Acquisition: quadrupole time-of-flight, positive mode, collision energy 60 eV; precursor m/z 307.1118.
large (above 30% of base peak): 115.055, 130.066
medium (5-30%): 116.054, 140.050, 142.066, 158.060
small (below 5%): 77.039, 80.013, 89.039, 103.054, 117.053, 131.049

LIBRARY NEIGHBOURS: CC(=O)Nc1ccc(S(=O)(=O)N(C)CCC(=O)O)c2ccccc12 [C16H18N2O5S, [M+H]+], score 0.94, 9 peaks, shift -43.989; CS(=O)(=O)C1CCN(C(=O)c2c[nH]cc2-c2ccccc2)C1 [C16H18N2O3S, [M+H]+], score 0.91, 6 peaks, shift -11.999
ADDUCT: [M+H]+
CANDIDATE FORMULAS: C10H13F3N6O2 (-2.2 ppm), C15H18N2O3S (+2.3 ppm), C13H20F2N2S2 (+3.0 ppm), C14H21Cl2FN2 (-6.7 ppm); 51 CHNOPSFCl formulas within 10 ppm
FORMULA: C15H18N2O3S
SMILES: CCN(C)S(=O)(=O)c1ccc(NC(C)=O)c2ccccc12
